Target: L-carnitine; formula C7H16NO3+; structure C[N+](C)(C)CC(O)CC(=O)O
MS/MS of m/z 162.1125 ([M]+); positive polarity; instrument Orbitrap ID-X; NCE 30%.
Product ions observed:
43.0177 [0.25] = C2H3O+
44.0494 [0.03] = C2H6N+
56.0493 [0.02] = C3H6N+
57.0333 [0.06] = C3H5O+
60.0442 [0.03]
60.0806 [0.82] = C3H10N+
68.0492 [0.05] = C4H6N+
84.0442 [0.03] = C4H6NO+
85.0282 [0.45] = C4H5O2+
102.0547 [0.02] = C4H8NO2+
102.0911 [0.32] = C5H12NO+
103.0388 [1.00] = C4H7O3+
110.0598 [0.04] = C6H8NO+
162.1126 [0.78] = C7H16NO3+
